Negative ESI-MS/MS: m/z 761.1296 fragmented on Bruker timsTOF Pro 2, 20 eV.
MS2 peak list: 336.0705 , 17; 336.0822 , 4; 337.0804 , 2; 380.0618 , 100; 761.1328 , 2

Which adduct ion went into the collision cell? [2M-H]-. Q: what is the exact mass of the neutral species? 381.0682. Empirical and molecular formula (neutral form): C17H16FNO6S.
